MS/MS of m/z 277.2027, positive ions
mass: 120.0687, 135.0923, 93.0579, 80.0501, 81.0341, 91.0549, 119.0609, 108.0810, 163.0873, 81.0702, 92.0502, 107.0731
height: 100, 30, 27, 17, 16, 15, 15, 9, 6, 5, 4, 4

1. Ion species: [M+H]+
2. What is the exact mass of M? 276.1950
3. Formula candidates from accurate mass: C15H24N4O (+1.5 ppm), C15H32S2 (+3.2 ppm), C14H29ClN2O (-5.1 ppm), C14H28O5 (+6.3 ppm); 7 CHNOPSFCl formulas within 10 ppm
4. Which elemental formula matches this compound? C15H24N4O
5. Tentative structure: CCc1ncnc(CC)c1C(=O)NCC1CCN(C)C1
6. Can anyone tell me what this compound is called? 4,6-diethyl-N-[(1-methylpyrrolidin-3-yl)methyl]pyrimidine-5-carboxamide
7. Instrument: Bruker timsTOF Pro 2
8. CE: 60 eV
9. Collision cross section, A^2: 168.8
